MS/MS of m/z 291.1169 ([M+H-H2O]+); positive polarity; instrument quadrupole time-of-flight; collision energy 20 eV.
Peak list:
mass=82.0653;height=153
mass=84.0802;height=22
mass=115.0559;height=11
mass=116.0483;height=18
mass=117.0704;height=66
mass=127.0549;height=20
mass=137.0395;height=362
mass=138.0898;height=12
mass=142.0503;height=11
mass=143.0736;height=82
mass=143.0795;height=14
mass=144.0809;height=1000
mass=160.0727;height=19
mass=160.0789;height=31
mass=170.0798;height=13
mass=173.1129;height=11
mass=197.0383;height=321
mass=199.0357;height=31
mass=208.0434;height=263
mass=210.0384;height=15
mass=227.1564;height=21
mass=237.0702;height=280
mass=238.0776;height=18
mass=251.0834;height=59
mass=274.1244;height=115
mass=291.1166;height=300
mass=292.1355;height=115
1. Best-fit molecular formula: C15H20N2O3S
2. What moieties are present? alcohol, aniline nitrogen, sulfonamide, benzene ring, piperidine, alkyne
3. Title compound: 1-{3-[(but-2-yn-1-yl)amino]benzenesulfonyl}piperidin-4-ol
4. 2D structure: CC#CCNc1cccc(S(=O)(=O)N2CCC(O)CC2)c1
